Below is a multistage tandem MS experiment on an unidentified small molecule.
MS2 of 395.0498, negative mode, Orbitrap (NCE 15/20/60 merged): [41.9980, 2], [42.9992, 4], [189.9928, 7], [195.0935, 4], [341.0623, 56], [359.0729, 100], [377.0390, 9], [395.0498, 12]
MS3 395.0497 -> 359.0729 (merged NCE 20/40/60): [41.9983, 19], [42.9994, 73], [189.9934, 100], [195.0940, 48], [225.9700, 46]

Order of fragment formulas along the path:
C14H19BCl3N2O4- -(ClH)-> C14H18BCl2N2O4-
1. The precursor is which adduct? [M+Cl]-
2. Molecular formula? C14H19BCl2N2O4
3. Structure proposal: CC(C)CC(NC(=O)CNC(=O)c1cc(Cl)ccc1Cl)B(O)O
4. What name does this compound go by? Ixazomib
